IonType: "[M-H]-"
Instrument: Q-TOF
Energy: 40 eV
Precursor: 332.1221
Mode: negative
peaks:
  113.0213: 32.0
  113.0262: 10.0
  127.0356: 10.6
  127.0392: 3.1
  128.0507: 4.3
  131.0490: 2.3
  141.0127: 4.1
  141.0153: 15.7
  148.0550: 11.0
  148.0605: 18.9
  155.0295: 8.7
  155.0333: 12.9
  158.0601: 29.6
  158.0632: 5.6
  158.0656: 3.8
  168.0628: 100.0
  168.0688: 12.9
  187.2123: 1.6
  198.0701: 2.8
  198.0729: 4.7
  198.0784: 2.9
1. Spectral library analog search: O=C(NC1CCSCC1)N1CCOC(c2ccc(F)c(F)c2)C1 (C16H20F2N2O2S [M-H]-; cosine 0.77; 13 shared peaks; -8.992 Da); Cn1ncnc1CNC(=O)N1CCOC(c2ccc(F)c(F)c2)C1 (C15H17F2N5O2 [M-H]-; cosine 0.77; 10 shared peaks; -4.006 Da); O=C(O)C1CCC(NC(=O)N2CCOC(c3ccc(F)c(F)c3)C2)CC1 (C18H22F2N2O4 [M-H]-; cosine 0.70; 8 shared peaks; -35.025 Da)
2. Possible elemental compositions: C10H17F2N9S (-0.6 ppm), C9H19ClF3N7O (+0.6 ppm), C17H17F2N3O2 (+1.5 ppm), C12H18ClF2N7 (+4.0 ppm), C14H21F2N3O2S (-8.6 ppm); 53 CHNOPSFCl formulas within 10 ppm
3. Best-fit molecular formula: C17H17F2N3O2
4. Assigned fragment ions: 168.0628 C9H8F2N-; 158.0601 C10H8NO-; 148.0550 C9H7FN-; 141.0153 C7H3F2O-; 127.0356 C7H5F2-; 113.0213 C6H3F2-
5. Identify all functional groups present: urea, benzene ring, pyridine, morpholine, aryl fluoride
6. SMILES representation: O=C(NCc1cccnc1)N1CCOC(c2ccc(F)c(F)c2)C1
